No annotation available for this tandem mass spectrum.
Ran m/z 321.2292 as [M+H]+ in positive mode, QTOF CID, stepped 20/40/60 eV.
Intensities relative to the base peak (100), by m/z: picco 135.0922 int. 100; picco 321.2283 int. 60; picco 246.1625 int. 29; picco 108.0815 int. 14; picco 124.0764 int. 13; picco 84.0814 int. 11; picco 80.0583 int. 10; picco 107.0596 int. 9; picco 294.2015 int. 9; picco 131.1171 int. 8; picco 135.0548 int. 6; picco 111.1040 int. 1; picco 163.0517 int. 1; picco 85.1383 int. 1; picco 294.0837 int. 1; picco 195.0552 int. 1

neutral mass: 320.2212
precursor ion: C17H29N4O2+
formula: C17H28N4O2
smiles: C(CO)N(C)C1CCN(C(=O)Cc2cnn3c2CCCC3)C1C
